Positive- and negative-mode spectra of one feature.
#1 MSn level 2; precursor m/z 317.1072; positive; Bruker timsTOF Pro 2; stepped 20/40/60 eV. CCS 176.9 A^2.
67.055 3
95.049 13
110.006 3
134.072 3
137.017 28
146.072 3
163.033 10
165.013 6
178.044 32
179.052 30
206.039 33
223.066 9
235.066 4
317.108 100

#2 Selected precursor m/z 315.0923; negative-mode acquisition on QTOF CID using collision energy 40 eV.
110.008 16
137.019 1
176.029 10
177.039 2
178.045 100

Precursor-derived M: 316.0999 from 317.1072 as [M+H]+; 316.0996 from 315.0923 as [M-H]-.
Question: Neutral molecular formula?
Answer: C15H16N4O2S
Question: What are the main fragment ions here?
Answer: from the [M-H]- precursor, 178.045 C8H8N3S-; 176.029 C8H6N3S-
Question: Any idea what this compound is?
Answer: 4-amino-N-[2-(furan-2-yl)ethyl]-2,5-dimethylthieno[2,3-d]pyrimidine-6-carboxamide
Question: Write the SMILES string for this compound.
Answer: Cc1nc(N)c2c(C)c(C(=O)NCCc3ccco3)sc2n1
